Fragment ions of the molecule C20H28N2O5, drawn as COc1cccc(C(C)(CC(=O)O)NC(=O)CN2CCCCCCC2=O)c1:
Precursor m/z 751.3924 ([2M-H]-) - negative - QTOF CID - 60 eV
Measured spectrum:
165.102 | 7 C9H13N2O- / 183.115 | 93 C9H15N2O2- / 208.097 | 7 C11H14NO3- / 208.101 | 3 C14H12N2- / 375.193 | 100 C20H27N2O5-
